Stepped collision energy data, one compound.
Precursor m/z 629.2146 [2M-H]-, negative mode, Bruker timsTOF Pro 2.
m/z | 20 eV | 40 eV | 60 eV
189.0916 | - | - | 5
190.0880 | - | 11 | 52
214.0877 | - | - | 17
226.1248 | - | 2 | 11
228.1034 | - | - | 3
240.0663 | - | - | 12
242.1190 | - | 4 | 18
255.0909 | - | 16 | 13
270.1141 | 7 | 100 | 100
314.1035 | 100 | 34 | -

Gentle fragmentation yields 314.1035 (C17H16NO5-) as the main ion, while stronger fragmentation makes 270.1141 (C16H16NO3-) the main ion.
1. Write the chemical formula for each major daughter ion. 314.1035 C17H16NO5-; 270.1141 C16H16NO3-; 242.1190 C15H16NO2-; 240.0663 C14H10NO3-; 226.1248 C15H16NO-; 214.0877 C13H12NO2-; 190.0880 C11H12NO2-
2. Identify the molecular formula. C17H17NO5
3. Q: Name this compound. 5-{[(2,2-dimethyl-2,3-dihydro-1-benzofuran-6-yl)formamido]methyl}furan-2-carboxylic acid
4. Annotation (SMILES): CC1(C)Cc2ccc(C(=O)NCc3ccc(C(=O)O)o3)cc2O1
